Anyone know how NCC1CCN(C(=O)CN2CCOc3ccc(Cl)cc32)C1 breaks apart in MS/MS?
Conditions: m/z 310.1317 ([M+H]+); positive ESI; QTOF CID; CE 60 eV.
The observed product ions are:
(91.055 5) <C7H7+>
(99.001 25) <C5H4Cl+>
(111.001 8) <C6H4Cl+>
(118.066 4) <C8H8N+>
(126.012 7) <C6H5ClN+>
(126.995 36) <C6H4ClO+>
(141.011 7) <C7H6ClO+>
(146.061 15) <C9H8NO+>
(147.068 4)
(154.006 100) <C7H5ClNO+>
(167.014 6)
(182.037 78) <C9H9ClNO+>
CCS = 165.8
